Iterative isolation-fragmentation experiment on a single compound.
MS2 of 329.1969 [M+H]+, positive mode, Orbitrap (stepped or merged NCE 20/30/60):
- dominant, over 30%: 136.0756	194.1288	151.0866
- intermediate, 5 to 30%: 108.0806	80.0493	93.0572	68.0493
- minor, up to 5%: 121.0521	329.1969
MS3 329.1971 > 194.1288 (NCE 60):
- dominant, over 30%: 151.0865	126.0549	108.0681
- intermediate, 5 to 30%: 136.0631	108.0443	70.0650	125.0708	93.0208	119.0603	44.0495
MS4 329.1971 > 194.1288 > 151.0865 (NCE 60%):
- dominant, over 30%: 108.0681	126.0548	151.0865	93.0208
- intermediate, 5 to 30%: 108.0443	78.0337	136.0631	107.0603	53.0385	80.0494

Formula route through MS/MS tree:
C18H25N4O2+ -(C8H9NO)-> C10H16N3O+ -(C2H5N)-> C8H11N2O+
Formula: C18H24N4O2
Smiles: COc1ccnc(N2CCN(C(=O)c3cc[nH]c3C(C)C)CC2)c1
